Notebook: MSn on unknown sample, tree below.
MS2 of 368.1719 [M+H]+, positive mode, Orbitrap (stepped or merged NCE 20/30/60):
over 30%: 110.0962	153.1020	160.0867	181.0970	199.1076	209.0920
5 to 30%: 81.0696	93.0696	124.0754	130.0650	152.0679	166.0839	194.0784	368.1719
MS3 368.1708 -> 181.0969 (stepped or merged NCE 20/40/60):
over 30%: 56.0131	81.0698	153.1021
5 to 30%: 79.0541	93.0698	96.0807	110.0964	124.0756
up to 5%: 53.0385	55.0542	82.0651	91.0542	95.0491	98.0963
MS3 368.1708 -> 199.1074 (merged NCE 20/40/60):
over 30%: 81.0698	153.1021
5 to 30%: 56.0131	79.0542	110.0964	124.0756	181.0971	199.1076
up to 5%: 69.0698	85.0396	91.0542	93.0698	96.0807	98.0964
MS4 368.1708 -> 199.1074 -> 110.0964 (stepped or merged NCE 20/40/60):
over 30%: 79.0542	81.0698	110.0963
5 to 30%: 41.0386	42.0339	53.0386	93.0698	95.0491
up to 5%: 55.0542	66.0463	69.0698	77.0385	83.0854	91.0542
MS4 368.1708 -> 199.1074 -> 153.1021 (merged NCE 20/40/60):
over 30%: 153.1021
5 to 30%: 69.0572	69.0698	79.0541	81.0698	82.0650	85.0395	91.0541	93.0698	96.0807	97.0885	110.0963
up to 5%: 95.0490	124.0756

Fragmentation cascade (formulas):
C19H22N5O3+ -(C10H9N3O)-> C9H13N2O2+
FORMULA: C19H21N5O3
SMILES: O=C(CN1C(=O)NC2(CCCCC2)C1=O)Nc1cccc(-c2cn[nH]c2)c1
